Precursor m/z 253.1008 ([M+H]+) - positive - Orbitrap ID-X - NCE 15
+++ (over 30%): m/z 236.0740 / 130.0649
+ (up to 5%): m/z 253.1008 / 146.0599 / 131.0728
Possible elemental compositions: C12H13F5 (-0.9 ppm), C12H16N2O2S (+1.1 ppm), C20H12 (-1.5 ppm), C11H18ClFO3 (+2.7 ppm); 9 CHNOPSFCl formulas within 5 ppm
Predicted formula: C12H16N2O2S
Which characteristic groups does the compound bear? primary amine, sulfonamide, benzene ring
Structure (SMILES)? NC1c2ccccc2CC1NS(=O)(=O)C1CC1
